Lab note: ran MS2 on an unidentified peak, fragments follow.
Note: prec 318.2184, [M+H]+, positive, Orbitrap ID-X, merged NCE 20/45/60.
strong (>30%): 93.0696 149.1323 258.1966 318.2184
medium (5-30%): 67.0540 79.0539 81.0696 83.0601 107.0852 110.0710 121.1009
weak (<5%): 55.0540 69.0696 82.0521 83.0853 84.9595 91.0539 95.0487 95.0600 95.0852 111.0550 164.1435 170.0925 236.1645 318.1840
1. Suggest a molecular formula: C18H27N3O2
2. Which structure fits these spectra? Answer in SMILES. COC(=O)C(CC1C=NC=N1)NCC12CC3CC(CC(C3)C1)C2
3. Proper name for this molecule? M2 ion channel blocker
